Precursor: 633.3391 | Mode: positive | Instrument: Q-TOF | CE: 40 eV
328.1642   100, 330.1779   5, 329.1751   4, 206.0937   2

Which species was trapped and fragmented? [2M+Na]+. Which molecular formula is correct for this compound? C16H23N3O3. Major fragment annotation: 328.1642 C16H23N3NaO3+. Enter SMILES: CCC(Oc1ccccc1C)C(=O)N1CC(NC(=O)NC)C1.
